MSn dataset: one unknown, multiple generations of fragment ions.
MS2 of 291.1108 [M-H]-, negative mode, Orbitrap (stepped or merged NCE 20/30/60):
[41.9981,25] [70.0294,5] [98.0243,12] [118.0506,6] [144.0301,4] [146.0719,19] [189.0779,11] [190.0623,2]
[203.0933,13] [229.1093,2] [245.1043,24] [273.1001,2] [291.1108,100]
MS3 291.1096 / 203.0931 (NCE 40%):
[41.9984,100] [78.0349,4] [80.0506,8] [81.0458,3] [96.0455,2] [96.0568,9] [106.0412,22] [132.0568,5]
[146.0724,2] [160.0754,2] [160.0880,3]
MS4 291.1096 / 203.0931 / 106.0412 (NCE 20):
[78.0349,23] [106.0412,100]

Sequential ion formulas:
C13H15N4O4-, minus C3H4O3 gives C10H11N4O-
- Give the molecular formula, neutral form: C13H16N4O4
- Please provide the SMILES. Cc1cc2ncc(C(=O)NCC(C)(O)C(=O)O)c(C)n2n1
